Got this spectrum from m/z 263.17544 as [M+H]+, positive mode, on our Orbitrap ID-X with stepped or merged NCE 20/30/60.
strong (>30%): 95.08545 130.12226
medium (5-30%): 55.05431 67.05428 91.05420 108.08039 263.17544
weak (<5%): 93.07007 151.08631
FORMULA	C15H22N2O2
SMILES	C1(CO)CCCCC1NC(=O)NCc1ccccc1
